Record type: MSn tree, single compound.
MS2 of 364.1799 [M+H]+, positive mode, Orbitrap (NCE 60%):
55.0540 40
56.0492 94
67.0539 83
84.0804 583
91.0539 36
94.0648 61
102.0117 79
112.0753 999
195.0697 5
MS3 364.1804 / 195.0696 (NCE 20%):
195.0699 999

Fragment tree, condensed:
C17H26N5O2S+, minus C9H15NO2 gives C8H11N4S+
FORMULA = C17H25N5O2S
SMILES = O=C(Nc1nncs1)C1CCN(C(=O)NCC2CC3CCC2C3)CC1
